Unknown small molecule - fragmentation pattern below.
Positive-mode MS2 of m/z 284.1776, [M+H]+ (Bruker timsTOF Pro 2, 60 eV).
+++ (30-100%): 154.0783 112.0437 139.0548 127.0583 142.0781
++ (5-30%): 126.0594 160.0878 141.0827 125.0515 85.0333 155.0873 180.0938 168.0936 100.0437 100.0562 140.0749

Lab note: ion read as [M+H]+, so M = 284.1776 - 1.0073 = 283.1703 Da.
10 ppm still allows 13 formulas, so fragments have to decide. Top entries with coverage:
C14H22FN3O2 +2.5 ppm, 71%
C17H21N3O +6.6 ppm, 53%
C9H25N5O3S +8.9 ppm, 65%
Under C14H22FN3O2, m/z 142.0781 reads as C6H9FN3+; under C9H25N5O3S it has no valid formula.
The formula C14H22FN3O2 best accounts for the observed fragments, at +2.5 ppm and RDBE 5.
Main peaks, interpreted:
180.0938 C9H11FN3+, loss of C5H12O2
168.0936 C8H11FN3+, loss of C6H12O2
154.0783 C7H9FN3+, loss of C7H14O2
142.0781 C6H9FN3+, loss of C8H14O2
126.0594 C6H7FN2+, loss of C8H16NO2
125.0515 C6H6FN2+, loss of C8H17NO2
112.0437 C5H5FN2+, loss of C9H18NO2
Bond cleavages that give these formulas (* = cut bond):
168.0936 *CN(C*)c1ncnc(CC)c1F
142.0781 *N(*)c1ncnc(CC)c1F
126.0594 *c1ncnc(CC)c1F
125.0515 *c1ncnc(CC)c1F
The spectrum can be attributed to 4-(6-ethyl-5-fluoropyrimidin-4-yl)-6-(methoxymethyl)-2,2-dimethylmorpholine, C14H22FN3O2, CCc1ncnc(N2CC(COC)OC(C)(C)C2)c1F.
